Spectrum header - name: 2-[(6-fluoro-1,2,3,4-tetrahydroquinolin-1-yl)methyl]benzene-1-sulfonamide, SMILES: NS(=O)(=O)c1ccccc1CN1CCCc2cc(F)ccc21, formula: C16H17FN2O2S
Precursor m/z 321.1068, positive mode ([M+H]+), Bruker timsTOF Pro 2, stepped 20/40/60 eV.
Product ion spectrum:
151.080 <100> | 150.072 <82> | 321.107 <40> | 212.088 <21> | 240.119 <12> | 136.056 <9> | 304.081 <6> | 135.049 <6> | 166.067 <2> | 130.066 <2>
Ion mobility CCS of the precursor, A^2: 164.8
